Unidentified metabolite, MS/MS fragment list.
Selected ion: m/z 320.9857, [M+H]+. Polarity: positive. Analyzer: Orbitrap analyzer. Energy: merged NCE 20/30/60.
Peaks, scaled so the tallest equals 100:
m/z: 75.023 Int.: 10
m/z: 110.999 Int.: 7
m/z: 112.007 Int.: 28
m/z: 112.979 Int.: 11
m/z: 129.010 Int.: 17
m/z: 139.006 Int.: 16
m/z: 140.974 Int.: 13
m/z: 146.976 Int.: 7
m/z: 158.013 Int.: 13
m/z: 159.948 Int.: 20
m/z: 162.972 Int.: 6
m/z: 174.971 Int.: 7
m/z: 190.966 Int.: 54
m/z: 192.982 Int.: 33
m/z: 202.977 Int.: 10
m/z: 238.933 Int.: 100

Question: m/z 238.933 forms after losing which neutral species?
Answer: C4H6N2
Question: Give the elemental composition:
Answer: C11H10Cl2N2O3S
Question: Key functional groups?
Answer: methoxy, benzene ring, pyrazole, aryl chloride
Question: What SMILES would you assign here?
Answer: COc1cc(Cl)c(S(=O)(=O)n2ccc(C)n2)cc1Cl
